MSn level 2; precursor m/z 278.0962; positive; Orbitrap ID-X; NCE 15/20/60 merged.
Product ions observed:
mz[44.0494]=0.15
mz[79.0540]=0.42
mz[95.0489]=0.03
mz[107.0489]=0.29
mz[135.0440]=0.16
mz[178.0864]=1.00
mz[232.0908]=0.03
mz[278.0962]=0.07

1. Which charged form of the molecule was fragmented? [M+H]+
2. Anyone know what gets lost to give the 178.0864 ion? C3H4N2S
3. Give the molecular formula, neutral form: C13H15N3O2S
4. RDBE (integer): 8
5. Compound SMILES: Cc1nnc(CN(C)C(C(=O)O)c2ccccc2)s1
